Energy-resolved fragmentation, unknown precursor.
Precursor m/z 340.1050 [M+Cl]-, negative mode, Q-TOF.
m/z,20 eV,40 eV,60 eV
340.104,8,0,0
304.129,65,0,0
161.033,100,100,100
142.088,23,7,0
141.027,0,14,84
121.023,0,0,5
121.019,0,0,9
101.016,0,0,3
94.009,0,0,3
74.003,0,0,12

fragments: 304.129 C13H17F3N3O2-; 161.033 C6H4F3N2-; 142.088 C7H12NO2-; 141.027 C6H3F2N2-; 74.003 C5N-
formula: C13H18F3N3O2
smiles: CC(C)(C)C(CO)NC(=O)Nc1ccc(C(F)(F)F)nc1
